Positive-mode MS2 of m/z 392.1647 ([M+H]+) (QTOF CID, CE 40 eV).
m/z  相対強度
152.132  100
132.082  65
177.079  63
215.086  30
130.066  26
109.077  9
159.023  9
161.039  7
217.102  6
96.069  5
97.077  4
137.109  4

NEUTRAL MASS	391.1566
FORMULA	C19H25N3O4S
SMILES	Cc1nn(CC(C)C)c(C)c1S(=O)(=O)N1CCC(C(=O)O)c2ccccc21
